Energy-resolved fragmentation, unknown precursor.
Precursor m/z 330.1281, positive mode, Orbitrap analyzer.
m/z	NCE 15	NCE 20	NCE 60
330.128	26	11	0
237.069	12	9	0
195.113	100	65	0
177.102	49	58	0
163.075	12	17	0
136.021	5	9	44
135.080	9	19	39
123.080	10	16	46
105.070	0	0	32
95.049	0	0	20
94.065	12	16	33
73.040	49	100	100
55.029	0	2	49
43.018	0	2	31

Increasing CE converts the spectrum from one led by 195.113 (C10H15N2O2+) to one led by 73.040 (C2H5N2O+).
1. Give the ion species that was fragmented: [M+H]+
2. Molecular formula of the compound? C17H19N3O2S
3. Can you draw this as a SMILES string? c1(NC(=S)NNC(=O)COc2cc(C)ccc2C)ccccc1
